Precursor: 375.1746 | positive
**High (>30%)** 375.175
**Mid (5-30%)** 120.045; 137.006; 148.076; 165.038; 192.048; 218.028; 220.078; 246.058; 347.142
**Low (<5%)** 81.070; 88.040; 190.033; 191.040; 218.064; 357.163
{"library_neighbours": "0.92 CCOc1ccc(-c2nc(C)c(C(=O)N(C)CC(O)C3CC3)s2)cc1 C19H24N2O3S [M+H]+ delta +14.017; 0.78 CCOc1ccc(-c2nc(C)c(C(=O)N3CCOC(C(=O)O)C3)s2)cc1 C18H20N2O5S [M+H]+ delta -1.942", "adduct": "[M+H]+", "candidate_formulas": "C20H26N2O3S (+2.4 ppm), C17H25ClF2N4O (-3.1 ppm), C21H19FN6 (+4.8 ppm), C13H29ClFN4O3P (+6.3 ppm); 89 CHNOPSFCl formulas within 10 ppm", "formula": "C20H26N2O3S", "smiles": "CCOc1ccc(-c2nc(C)c(C(=O)N(C)CC3(O)CCCC3)s2)cc1", "instrument": "Bruker timsTOF Pro 2", "collision_energy": "stepped 20/40/60 eV", "ccs": "198.2"}
